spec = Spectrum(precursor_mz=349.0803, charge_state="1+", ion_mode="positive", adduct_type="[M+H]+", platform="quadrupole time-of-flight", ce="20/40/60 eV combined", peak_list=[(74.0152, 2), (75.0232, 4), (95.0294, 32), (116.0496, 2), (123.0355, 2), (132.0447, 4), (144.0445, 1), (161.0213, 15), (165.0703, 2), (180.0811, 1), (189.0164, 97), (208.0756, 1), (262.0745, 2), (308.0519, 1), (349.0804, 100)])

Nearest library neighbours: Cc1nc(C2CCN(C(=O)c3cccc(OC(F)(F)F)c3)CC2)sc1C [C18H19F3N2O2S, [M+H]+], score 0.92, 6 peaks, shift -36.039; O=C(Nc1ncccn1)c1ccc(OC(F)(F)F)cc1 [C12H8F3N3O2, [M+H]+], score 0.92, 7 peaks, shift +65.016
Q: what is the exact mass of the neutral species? 348.0722
Formulas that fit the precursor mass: C17H11F3N2O3 (+2.4 ppm), C11H16N4O7S (-2.7 ppm), C10H22FN2O4PS2 (-3.6 ppm), C25H13Cl (+7.0 ppm); 117 CHNOPSFCl formulas within 10 ppm
What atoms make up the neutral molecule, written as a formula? C17H11F3N2O3
Structural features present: amide, benzene ring, trifluoromethyl
Translate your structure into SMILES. O=C(Nc1cccc(-c2cnco2)c1)c1ccc(OC(F)(F)F)cc1
Exam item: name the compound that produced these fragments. N-[3-(1,3-oxazol-5-yl)phenyl]-4-(trifluoromethoxy)benzamide
